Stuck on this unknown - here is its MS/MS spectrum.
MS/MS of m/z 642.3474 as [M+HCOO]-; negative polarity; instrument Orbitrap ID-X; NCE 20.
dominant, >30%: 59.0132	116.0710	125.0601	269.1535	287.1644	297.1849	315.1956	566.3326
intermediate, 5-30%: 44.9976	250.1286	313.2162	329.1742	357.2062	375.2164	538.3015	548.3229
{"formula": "C31H51NO10", "smiles": "C1=CC(C)=CC(CO)C(CC)OC(=O)CC(O)C(C)C(OC2OC(C)C(O)C(N(C)C)C2O)C(CC=O)CC(C)C1=O", "name": "Mycaminosyltylonolide"}
